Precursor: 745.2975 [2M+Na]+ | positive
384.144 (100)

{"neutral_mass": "361.1539", "formula": "C20H19N5O2", "rdbe": "14", "instrument": "Bruker timsTOF Pro 2", "collision_energy": "stepped 20/40/60 eV", "ccs": "261.0"}
